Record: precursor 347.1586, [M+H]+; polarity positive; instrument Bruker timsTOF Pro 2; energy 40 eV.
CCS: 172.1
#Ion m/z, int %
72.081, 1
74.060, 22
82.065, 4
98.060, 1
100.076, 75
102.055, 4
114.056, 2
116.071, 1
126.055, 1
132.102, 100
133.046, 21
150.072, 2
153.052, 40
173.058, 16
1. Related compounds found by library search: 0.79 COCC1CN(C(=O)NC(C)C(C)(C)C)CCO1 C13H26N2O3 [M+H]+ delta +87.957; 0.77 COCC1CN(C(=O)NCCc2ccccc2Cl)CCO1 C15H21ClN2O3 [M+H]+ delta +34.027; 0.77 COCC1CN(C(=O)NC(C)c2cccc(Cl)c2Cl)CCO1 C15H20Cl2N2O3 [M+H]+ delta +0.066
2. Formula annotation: C16H21F3N2O3
3. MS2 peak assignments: 173.058 C9H8F3+; 132.102 C6H14NO2+; 102.055 C4H8NO2+; 100.076 C5H10NO+; 74.060 C3H8NO+
4. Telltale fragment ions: 100.076 = methylene-morpholinium
5. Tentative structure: c1(C(F)(F)F)ccccc1C(C)NC(=O)N1CCOC(COC)C1
